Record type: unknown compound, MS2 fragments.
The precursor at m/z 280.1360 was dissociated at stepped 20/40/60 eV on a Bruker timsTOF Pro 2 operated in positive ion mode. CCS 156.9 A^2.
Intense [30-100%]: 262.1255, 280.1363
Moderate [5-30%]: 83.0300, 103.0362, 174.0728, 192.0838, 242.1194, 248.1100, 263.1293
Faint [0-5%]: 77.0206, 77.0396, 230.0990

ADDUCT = [M+H]+
NEUTRAL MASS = 279.1282
PRECURSOR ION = C12H20F2NO4+
FRAGMENTS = 262.1255 C12H18F2NO3+; 248.1100 C11H16F2NO3+; 103.0362 C5H5F2+
NEUTRAL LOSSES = H2O (water) to 262.1255, CH4O (methanol) to 248.1100
FORMULA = C12H19F2NO4
RDBE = 3
GROUPS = amide; alcohol; methoxy; morpholine
SMILES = COCC1CN(C(=O)C(F)(F)C2(O)CCC2)CCO1
